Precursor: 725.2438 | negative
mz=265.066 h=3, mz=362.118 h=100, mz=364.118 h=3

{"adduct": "[2M-H]-", "formula": "C17H21N3O4S", "precursor_ion": "C34H41N6O8S2-", "fragments": "362.118 C17H20N3O4S-", "instrument": "Bruker timsTOF Pro 2", "collision_energy": "stepped 20/40/60 eV", "ccs": "249.8"}
